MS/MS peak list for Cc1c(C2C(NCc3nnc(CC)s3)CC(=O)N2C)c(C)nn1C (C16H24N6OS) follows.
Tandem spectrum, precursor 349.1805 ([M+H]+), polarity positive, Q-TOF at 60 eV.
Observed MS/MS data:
strong (>30%): 83.0597 [C4H7N2+] 96.0447 [C5H6NO+] 97.0538 115.0320 [C4H7N2S+] 123.0928 [C7H11N2+] 125.0718 [C6H9N2O+] 162.1023 [C9H12N3+]
medium (5-30%): 112.0631
